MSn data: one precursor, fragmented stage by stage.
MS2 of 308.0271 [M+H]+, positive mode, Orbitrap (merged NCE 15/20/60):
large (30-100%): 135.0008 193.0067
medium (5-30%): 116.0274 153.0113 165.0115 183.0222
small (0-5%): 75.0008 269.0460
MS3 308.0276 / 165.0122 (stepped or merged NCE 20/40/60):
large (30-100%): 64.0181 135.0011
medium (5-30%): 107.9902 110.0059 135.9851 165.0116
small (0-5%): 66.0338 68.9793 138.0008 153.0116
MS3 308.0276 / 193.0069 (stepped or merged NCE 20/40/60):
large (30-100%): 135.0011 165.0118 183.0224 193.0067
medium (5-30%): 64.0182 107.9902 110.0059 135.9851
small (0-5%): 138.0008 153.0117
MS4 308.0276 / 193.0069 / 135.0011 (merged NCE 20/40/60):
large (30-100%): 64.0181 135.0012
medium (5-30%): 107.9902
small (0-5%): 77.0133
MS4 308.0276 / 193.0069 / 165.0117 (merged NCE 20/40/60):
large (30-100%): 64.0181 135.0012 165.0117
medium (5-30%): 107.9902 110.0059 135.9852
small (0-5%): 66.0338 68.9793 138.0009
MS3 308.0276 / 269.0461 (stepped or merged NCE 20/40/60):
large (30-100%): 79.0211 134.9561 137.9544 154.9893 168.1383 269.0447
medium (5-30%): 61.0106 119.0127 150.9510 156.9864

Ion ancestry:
C11H10N5O2S2+, minus C4H5N3OS gives C7H5N2OS+
C11H10N5O2S2+, minus C3H5N3S gives C8H5N2O2S+, minus C2H2O2 gives C6H3N2S+
C11H10N5O2S2+, minus C3H5N3S gives C8H5N2O2S+, minus CO gives C7H5N2OS+
Identify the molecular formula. C11H9N5O2S2. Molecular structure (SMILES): n1nc(C)sc1NC(=O)Cn1cnc2sccc2c1=O.
